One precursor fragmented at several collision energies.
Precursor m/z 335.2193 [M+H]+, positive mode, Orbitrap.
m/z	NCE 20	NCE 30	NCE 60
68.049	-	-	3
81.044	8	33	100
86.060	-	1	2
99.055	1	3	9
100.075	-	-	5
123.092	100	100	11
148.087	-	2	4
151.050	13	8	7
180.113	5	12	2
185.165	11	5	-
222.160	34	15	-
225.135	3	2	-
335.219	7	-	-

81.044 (C4H5N2+) becomes the base peak at high energy, while 123.092 (C7H11N2+) holds that role at low energy.
Fragments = 222.160 C12H20N3O+; 180.113 C9H14N3O+; 151.050 C7H7N2O2+; 123.092 C7H11N2+; 81.044 C4H5N2+
Formula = C16H26N6O2
Smiles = C1(OC)CC(c2n[nH]c(=O)n2CC)N(Cc2ccnn2C(C)C)C1
